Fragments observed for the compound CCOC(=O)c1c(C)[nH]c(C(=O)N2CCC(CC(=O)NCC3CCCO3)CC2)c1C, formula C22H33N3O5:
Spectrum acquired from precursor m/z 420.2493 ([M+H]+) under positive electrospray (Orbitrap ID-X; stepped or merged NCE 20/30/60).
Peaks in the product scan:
ProductMz = 227.1756,126.0910,82.0647,102.0910,83.0488,166.0495,209.1648,253.1543,85.0644,210.1485
height = 100,90,29,8,4,4,3,3,3,3
label = C12H23N2O2+,C7H12NO+,C5H8N+,C5H12NO+,C5H7O+,C8H8NO3+,C12H21N2O+,C13H21N2O3+,C5H9O+,C12H20NO2+
